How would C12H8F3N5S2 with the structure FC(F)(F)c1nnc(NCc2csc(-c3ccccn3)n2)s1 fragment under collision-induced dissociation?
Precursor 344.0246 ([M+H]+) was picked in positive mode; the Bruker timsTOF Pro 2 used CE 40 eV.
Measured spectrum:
175.033  100 "C9H7N2S+"; 105.045  17; 70.996  11
